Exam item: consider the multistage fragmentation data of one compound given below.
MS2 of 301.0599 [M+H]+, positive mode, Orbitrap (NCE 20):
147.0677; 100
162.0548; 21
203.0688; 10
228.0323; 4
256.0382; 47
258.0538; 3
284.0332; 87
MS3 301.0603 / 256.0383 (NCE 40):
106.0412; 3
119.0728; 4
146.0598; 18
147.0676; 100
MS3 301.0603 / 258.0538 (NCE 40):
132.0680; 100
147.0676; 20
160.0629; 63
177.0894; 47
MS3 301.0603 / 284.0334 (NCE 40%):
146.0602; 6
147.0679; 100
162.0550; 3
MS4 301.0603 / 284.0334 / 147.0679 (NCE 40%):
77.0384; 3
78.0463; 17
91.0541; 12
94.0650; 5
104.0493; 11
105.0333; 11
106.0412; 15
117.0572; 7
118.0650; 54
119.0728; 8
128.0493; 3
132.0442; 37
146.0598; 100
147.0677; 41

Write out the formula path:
C10H13N4O5S+, minus CH3NO gives C9H10N3O4S+
C10H13N4O5S+, minus CHNO gives C9H12N3O4S+
C10H13N4O5S+, minus H3N gives C10H10N3O5S+, minus CHN2O4S gives C9H9NO+
1. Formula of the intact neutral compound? C10H12N4O5S
2. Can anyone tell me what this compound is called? Carbazochrome sulfonic acid
3. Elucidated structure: CN1c2cc(O)c(N=NC(N)=O)cc2CC1S(=O)(=O)O
